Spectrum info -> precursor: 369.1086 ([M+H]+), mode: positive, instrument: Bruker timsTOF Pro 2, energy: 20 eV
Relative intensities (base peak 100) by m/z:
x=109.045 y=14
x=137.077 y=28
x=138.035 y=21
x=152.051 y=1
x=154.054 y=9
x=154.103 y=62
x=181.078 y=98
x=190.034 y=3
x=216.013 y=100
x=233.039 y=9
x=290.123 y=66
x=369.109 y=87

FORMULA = C17H18F2N2O3S
NAME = 5-fluoro-N-[1-(2-fluorophenyl)propan-2-yl]-2-methanesulfonamidobenzamide
SMILES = CC(Cc1ccccc1F)NC(=O)c1cc(F)ccc1NS(C)(=O)=O
